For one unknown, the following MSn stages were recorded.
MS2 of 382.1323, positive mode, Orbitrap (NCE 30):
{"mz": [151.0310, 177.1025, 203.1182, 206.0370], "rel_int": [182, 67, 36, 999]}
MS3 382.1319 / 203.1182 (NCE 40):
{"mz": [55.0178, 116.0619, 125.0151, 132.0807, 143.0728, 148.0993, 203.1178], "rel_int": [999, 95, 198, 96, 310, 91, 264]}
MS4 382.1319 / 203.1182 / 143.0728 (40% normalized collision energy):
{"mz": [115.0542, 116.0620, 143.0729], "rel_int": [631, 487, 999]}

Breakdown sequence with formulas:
C21H21ClN3O2+, minus C9H6ClNO gives C12H15N2O+, minus C2H6NO gives C10H9N+
ADDUCT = [M+H]+
FORMULA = C21H20ClN3O2
SMILES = CC(Nc1ccc2c(c1)CCCC(=O)N2)c1ncc(-c2ccc(Cl)cc2)o1
